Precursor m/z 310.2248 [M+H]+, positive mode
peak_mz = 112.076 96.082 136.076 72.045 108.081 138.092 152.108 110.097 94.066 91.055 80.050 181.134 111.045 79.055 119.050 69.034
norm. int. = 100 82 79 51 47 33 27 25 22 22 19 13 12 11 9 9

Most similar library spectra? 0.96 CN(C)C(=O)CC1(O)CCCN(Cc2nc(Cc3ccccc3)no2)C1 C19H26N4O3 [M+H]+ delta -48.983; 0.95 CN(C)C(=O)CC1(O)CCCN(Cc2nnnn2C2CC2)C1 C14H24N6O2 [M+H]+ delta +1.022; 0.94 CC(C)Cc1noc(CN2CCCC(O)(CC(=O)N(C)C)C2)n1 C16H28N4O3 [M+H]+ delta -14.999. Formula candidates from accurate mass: C15H27N5O2 (+3.4 ppm), C10H28ClN9 (+6.2 ppm), C14H31NO6 (+7.7 ppm), C10H25F2N9 (-8.3 ppm); 9 CHNOPSFCl formulas within 10 ppm. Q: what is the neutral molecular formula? C15H27N5O2. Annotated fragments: 136.076 C8H10NO+; 112.076 C6H10NO+; 108.081 C7H10N+; 96.082 C6H10N+; 72.045 C3H6NO+. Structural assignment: CC(C)n1ncnc1CN1CCCC(O)(CC(=O)N(C)C)C1. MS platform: Bruker timsTOF Pro 2. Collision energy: 60 eV. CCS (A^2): 173.7.
